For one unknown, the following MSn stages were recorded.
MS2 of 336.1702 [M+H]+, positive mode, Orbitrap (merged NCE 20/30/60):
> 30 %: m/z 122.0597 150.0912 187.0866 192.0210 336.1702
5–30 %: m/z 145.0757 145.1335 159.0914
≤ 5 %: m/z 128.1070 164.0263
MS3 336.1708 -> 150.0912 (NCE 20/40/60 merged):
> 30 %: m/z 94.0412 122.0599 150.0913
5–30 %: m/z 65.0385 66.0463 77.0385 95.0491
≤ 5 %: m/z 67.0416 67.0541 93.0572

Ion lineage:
C20H22N3O2+ -(C11H10N2O)-> C9H12NO+
Q: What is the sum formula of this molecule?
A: C20H21N3O2
Q: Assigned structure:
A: CCOc1ccc(N2CC(c3nc4ccc(C)cc4[nH]3)CC2=O)cc1
